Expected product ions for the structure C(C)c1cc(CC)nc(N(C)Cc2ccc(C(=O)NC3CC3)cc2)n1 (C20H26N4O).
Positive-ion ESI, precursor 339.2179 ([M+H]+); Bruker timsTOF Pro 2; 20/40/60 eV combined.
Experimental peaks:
strong (>30%): 129.0702 146.0968 339.2192
medium (5-30%): 90.0470 91.0546 119.0860 127.0546 128.0624 131.0719 164.1187 174.0918
weak (<5%): 77.0393 89.0393 105.0704 144.0812 178.1343 282.1609
